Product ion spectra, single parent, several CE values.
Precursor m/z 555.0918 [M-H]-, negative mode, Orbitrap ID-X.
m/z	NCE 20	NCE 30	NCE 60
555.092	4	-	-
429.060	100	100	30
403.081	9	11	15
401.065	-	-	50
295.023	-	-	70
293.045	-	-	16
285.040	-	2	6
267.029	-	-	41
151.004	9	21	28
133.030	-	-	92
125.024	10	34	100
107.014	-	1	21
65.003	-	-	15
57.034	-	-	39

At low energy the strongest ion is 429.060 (C24H13O8-), but at high energy 125.024 (C6H5O3-) outgrows it.
Fragments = 429.060 C24H13O8-; 403.081 C23H15O7-; 401.065 C23H13O7-; 295.023 C16H7O6-; 293.045 C17H9O5-; 267.029 C15H7O5-; 151.004 C7H3O4-; 133.030 C8H5O2-
Formula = C30H20O11
Class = Phenylpropanoids and polyketides > Flavonoids > Biflavonoids and polyflavonoids
Smiles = O=C1c2c(O)cc(O)cc2OC(c2ccc(O)c(O)c2)C1c1c(O)cc(O)c2c(=O)cc(-c3ccc(O)cc3)oc12
Name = 3'-Hydroxy-Volkensiflavon
